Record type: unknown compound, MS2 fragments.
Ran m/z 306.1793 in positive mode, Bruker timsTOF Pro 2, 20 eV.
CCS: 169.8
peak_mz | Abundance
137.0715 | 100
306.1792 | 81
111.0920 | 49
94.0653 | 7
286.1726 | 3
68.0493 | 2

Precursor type [M+H]+; M(neutral) = 306.1793 - 1.0073 = 305.1720 Da.
Got 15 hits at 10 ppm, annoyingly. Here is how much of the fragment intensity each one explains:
C9H20FN9O2 -1.2 ppm, 100%
C14H22F3N3O +1.7 ppm, 100%
C12H19N9O +2.5 ppm, 98%
C14H22F3N3O or C9H20FN9O2? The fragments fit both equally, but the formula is C14H22F3N3O (+1.7 ppm, RDBE 4).
Major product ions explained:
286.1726 C14H22F2N3O+, loss of hydrogen fluoride (FH)
137.0715 C7H9N2O+, loss of C7H14F3N
111.0920 C6H11N2+, loss of C8H12F3NO
94.0653 C6H8N+, loss of C8H15F3N2O
Fragment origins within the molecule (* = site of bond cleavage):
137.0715 *C(=O)N1CCC(C#N)CC1
111.0920 *N1CCC(C#N)CC1
94.0653 *CCC(C#N)CC*
Record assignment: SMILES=N(C(=O)N1CCC(C#N)CC1)C(CC(C)(C)C)C(F)(F)F; formula=C14H22F3N3O
